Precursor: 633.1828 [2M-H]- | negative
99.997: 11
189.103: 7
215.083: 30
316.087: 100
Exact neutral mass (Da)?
317.0946
Formula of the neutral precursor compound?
C14H15N5O2S
Major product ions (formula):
316.087 C14H14N5O2S-; 215.083 C12H11N2O2-; 99.997 C2H2N3S-
Hydrogen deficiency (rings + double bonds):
10
Which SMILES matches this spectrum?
c1cccc2[nH]cc(CC(CO)NC(=O)Nc3nncs3)c12
Instrument:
Bruker timsTOF Pro 2
Collision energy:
stepped 20/40/60 eV
Collision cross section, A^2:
227.3
